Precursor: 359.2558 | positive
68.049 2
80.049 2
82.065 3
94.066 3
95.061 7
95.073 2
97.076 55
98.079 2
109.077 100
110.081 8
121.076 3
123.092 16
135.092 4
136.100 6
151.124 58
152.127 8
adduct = [M+H]+
formula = C19H30N6O
smiles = CN1C(=O)CC(CNCc2cn(C)nc2C(C)(C)C)C1c1nccn1C
instrument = Bruker timsTOF Pro 2
collision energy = 60 eV
ccs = 190.3
